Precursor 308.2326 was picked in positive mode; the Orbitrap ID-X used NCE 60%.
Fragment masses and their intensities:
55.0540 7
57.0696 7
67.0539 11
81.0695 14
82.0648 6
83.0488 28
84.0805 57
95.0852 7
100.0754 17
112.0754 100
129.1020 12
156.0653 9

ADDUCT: [M+H]+
PRECURSOR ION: C17H30N3O2+
FORMULA: C17H29N3O2
SMILES: CC1CN(C(=O)NC2CCC3CCCCC3C2)CC1C(N)=O
